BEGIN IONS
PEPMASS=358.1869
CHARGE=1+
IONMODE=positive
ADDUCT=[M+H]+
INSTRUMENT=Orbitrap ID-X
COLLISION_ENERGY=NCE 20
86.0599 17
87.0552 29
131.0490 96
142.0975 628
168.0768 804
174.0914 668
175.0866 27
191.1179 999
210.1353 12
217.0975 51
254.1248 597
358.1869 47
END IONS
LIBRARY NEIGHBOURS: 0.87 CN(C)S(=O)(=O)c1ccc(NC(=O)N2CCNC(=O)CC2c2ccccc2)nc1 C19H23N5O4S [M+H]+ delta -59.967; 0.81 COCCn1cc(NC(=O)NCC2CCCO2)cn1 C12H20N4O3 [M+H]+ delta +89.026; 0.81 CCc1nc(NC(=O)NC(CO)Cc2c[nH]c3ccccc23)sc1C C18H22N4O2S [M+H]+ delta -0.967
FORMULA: C18H23N5O3
SMILES: COCCn1ccc(NC(=O)N2CCNC(=O)CC2c2ccccc2)n1
